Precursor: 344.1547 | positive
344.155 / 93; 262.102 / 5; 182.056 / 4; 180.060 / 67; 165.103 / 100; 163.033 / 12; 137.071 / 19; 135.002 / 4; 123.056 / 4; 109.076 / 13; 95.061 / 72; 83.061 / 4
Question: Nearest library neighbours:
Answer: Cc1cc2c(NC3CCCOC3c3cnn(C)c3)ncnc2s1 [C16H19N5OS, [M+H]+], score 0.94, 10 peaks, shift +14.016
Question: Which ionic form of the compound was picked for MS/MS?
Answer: [M+H]+
Question: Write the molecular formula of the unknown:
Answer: C17H21N5OS
Question: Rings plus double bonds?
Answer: 10
Question: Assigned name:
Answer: 2-ethyl-N-[(2R,3S)-2-(1-methyl-1H-pyrazol-4-yl)oxan-3-yl]thieno[2,3-d]pyrimidin-4-amine
Question: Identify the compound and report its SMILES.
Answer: CCc1nc(NC2CCCOC2c2cnn(C)c2)c2ccsc2n1
Question: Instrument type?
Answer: Bruker timsTOF Pro 2
Question: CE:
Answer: stepped 20/40/60 eV
Question: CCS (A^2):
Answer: 181.6
